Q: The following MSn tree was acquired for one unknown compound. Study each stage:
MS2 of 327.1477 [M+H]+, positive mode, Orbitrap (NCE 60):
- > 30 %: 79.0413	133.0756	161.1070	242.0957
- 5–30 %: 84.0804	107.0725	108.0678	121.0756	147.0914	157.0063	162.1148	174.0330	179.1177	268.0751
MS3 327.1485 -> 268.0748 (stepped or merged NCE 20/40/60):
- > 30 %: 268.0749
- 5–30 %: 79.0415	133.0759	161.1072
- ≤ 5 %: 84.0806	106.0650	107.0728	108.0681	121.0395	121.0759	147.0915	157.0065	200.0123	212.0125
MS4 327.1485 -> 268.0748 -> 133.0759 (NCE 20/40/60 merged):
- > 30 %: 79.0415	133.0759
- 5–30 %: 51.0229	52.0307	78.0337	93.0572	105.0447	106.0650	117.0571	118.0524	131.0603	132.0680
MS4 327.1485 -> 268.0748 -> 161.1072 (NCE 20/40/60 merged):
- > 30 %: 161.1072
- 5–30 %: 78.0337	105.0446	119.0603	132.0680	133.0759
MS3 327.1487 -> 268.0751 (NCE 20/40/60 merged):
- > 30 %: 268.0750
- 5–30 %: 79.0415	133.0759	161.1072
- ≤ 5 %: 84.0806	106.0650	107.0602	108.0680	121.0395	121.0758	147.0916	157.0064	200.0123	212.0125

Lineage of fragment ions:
C14H23N4O3S+ -(C3H9N)-> C11H14N3O3S+ -(C3H5NO3S)-> C8H9N2+
C14H23N4O3S+ -(C3H9N)-> C11H14N3O3S+ -(CHNO3S)-> C10H13N2+
FORMULA: C14H22N4O3S
SMILES: CC(C)NC(=O)NS(=O)(=O)c1cnccc1N1CCCCC1
NAME: 3-({[(isopropylamino)carbonyl]amino}sulfonyl)-4-(1-piperidinyl)pyridine
